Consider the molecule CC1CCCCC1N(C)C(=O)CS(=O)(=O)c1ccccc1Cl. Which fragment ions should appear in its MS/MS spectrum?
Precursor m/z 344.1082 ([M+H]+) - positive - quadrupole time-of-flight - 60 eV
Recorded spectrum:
```text
- 74.016/2 C6H2+
- 75.024/8 C6H3+
- 97.101/2 C7H13+
- 111.000/100 C6H4Cl+
- 125.016/3 C7H6Cl+
- 130.972/10 C5H4ClS+
- 139.004/16
- 158.967/11 C6H4ClOS+
- 174.962/7 C6H4ClO2S+
```
Collision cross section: 175.7
